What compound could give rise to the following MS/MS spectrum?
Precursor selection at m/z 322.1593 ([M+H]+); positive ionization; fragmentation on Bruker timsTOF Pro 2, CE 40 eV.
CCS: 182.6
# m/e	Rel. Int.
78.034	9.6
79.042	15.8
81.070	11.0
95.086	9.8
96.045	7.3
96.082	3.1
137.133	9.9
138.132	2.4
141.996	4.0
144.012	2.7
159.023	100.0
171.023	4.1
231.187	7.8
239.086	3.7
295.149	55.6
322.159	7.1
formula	C16H23N3O2S
name	N-(4-tert-butyl-1-cyanocyclohexyl)pyridine-3-sulfonamide
smiles	CC(C)(C)C1CCC(C#N)(NS(=O)(=O)c2cccnc2)CC1
